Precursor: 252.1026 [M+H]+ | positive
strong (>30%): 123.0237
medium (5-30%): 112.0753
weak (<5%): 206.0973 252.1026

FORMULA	C13H14FNO3
PRECURSOR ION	C13H15FNO3+
FRAGMENTS	123.0237 C7H4FO+; 112.0753 C6H10NO+
SMILES	O=C(O)C1CCN(C(=O)c2ccc(F)cc2)CC1
INSTRUMENT	Orbitrap ID-X
COLLISION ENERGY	NCE 30%
